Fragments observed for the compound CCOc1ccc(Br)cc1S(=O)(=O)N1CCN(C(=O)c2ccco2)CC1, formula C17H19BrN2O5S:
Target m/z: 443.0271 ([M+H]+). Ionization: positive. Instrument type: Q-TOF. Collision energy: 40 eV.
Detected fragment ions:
[68.0501, 8.0]; [69.0579, 2.8]; [83.0603, 4.2]; [84.0687, 4.1]; [95.0135, 100.0]; [112.0406, 3.6]; [138.0141, 2.8]; [179.0826, 3.7]; [190.9168, 7.1]; [218.9116, 17.9]
CCS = 190.7
